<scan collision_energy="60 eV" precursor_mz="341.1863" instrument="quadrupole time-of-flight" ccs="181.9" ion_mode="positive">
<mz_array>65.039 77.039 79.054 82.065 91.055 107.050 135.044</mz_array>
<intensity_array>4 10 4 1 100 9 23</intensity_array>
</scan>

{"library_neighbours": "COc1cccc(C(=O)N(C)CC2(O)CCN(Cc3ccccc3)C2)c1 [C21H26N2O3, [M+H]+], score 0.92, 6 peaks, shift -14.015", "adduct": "[M+H]+", "candidate_formulas": "C20H24N2O3 (+1.0 ppm), C18H29O4P (-3.9 ppm), C12H29ClN6OS (-6.4 ppm); 42 CHNOPSFCl formulas within 10 ppm", "formula": "C20H24N2O3", "precursor_ion": "C20H25N2O3+", "groups": "amide, phenol, alcohol, tertiary amine, benzene ring, pyrrolidine", "smiles": "Cc1ccc(C(=O)NCC2CC(O)CN2Cc2ccccc2)c(O)c1"}
